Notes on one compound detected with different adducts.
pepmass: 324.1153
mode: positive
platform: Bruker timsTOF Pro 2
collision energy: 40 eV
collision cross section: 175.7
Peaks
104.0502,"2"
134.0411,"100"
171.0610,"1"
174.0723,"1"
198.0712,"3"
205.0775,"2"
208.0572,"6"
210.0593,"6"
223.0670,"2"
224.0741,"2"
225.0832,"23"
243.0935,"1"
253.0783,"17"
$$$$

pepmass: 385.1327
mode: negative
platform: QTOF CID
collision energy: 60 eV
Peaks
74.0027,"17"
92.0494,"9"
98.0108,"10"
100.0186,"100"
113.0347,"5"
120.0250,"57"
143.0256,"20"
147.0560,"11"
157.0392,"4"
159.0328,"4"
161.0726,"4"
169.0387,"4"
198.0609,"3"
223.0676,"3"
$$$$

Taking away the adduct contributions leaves 340.1346 from 324.1153 as [M+H-NH3]+; 340.1345 from 385.1327 as [M+HCOO]-.
Top-ranked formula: C18H17FN4O2. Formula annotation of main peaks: from the [M+HCOO]- precursor, 147.0560 C8H7N2O-; 120.0250 C7H3FN-; 100.0186 C7H2N-; 98.0108 C3H2N2O2-; 92.0494 C6H6N-. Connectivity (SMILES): C(C(N)=O)N(C)C(=O)c1cccc(NCc2ccc(F)c(C#N)c2)c1. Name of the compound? 2-[1-(3-{[(3-cyano-4-fluorophenyl)methyl]amino}phenyl)-N-methylformamido]acetamide.
